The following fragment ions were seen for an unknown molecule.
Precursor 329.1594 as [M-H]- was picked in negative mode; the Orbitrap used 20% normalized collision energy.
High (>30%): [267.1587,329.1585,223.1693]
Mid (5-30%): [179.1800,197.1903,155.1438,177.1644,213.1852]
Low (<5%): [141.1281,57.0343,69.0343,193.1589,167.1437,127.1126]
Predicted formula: C16H26O7
Structure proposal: CCCCCCCCCCC1C(=O)OC(C(=O)O)C1(O)C(=O)O
